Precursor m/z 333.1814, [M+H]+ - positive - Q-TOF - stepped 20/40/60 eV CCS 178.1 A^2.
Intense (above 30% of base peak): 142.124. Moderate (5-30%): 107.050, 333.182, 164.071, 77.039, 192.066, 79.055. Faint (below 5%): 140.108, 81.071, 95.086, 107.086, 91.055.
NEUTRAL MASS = 332.1736
PRECURSOR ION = C18H25N2O4+
FRAGMENTS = 164.071 C9H10NO2+; 142.124 C8H16NO+; 107.050 C7H7O+
DIAGNOSTIC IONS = 77.039 = phenyl
FORMULA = C18H24N2O4
RDBE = 8
SMILES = O=C(COc1ccccc1)NCC(=O)N1CCCC2(CCOC2)C1
